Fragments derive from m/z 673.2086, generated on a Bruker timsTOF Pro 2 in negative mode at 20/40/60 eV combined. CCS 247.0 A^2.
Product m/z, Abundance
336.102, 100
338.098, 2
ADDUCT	[2M-H]-
NEUTRAL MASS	337.1081
PRECURSOR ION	C34H39Cl2N2O8-
FRAGMENTS	336.102 C17H19ClNO4-
FORMULA	C17H20ClNO4
RDBE	8
GROUPS	carboxylic acid, amide, benzene ring, aryl chloride
SMILES	O=C(O)C1(C(=O)NCC2(c3ccccc3Cl)CCOCC2)CC1
